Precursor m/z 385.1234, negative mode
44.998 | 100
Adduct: [M+HCOO]-
Give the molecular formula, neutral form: C16H21FN2O3S
What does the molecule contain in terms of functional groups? amide, sulfonamide, benzene ring, piperidine, aryl fluoride
Which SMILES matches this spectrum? CCS(=O)(=O)N1CCC(C(=O)N2CCc3cc(F)ccc32)CC1
Instrument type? Orbitrap ID-X
Energy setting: 15% (normalized)
